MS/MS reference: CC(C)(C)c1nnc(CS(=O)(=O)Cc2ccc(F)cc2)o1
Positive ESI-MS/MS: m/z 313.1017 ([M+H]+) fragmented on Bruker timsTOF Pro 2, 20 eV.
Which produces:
109.0452: 100
191.0616: 7
193.0779: 3
229.1341: 16
247.1235: 10
248.1325: 58
249.1398: 67
313.1015: 12
Ion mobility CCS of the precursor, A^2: 166.3
